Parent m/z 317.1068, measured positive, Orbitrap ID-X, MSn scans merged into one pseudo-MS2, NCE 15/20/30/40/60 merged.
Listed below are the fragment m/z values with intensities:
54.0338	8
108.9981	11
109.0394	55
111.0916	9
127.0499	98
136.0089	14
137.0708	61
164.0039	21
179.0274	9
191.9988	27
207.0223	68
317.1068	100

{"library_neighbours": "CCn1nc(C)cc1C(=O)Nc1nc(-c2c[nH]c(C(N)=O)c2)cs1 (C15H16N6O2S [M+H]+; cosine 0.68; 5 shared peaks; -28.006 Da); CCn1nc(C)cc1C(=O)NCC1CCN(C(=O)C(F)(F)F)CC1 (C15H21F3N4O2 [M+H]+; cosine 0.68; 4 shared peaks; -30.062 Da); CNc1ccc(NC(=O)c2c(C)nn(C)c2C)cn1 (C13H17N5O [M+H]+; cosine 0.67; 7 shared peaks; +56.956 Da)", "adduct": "[M+H]+", "neutral_mass": "316.0994", "candidate_formulas": "C15H22ClO3P (0.0 ppm), C15H16N4O2S (+0.4 ppm), C10H19F2N2O5P (-1.4 ppm), C11H19ClF2N2O4 (-2.0 ppm), C12H20ClF3N2S (+2.3 ppm); 29 CHNOPSFCl formulas within 5 ppm", "formula": "C15H16N4O2S", "fragments": "207.0223 C9H7N2O2S+; 137.0708 C7H9N2O+; 109.0394 C5H5N2O+", "smiles": "CCn1nc(C)cc1C(=O)Nc1nc2ccc(OC)cc2s1", "name": "1-ethyl-N-(6-methoxy-1,3-benzothiazol-2-yl)-3-methyl-1H-pyrazole-5-carboxamide"}
